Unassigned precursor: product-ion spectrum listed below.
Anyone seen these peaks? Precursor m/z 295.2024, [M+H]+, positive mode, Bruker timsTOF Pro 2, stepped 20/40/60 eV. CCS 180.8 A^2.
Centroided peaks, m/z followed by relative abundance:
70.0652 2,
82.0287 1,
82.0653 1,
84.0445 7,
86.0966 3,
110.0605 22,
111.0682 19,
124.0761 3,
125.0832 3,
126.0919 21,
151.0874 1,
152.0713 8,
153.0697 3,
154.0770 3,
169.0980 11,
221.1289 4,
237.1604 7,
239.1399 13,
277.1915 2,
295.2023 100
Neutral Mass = 294.1943
Precursor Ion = C16H27N2O3+
Fragments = 239.1399 C12H19N2O3+; 237.1604 C13H21N2O2+; 169.0980 C8H13N2O2+; 152.0713 C8H10NO2+; 126.0919 C7H12NO+; 111.0682 C6H9NO+; 110.0605 C6H8NO+; 84.0445 C4H6NO+
Formula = C16H26N2O3
Rdbe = 5
Groups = amide
Smiles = Cc1nc(C(C)C)oc1C(=O)NC1CC(C)(C)OC1(C)C
